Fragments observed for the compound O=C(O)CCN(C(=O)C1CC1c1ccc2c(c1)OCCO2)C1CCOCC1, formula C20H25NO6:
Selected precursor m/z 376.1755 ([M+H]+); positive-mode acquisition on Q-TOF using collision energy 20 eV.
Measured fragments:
mz,intensity
174.1132,10
175.0764,5
203.0708,100
358.1675,5
376.1745,11
CCS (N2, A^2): 277.4
